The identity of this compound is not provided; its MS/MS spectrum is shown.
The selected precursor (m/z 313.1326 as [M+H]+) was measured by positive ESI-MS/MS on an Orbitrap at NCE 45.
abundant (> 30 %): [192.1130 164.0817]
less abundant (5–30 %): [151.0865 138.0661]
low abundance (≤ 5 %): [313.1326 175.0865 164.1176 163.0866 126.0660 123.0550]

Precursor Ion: C13H21N4O3S+
Formula: C13H20N4O3S
Groups: sulfonamide; piperidine
Smiles: c1cnc(N2CCCC(NS(=O)(=O)C3CC3)C2)c(=O)n1C
